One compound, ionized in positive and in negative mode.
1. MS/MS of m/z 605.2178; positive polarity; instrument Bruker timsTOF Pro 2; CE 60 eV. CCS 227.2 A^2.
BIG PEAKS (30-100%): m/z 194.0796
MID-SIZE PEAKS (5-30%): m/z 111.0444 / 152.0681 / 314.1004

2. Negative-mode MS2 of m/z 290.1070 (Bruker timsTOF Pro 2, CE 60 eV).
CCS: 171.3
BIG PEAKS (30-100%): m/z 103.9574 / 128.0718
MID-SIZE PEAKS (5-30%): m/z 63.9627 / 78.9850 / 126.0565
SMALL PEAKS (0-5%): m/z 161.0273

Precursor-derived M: 291.1143 from 605.2178 as [2M+Na]+, 291.1143 from 290.1070 as [M-H]-.
From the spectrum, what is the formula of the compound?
C12H21NO5S
Key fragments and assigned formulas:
from the [2M+Na]+ precursor, 194.0796 C8H13NNaO3+; 152.0681 C6H11NNaO2+; 111.0444 C6H7O2+
Annotated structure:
CC(C)(C)S(=O)(=O)CC(=O)N1CCC(C(=O)O)CC1
Q: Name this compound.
1-[2-(2-methylpropane-2-sulfonyl)acetyl]piperidine-4-carboxylic acid
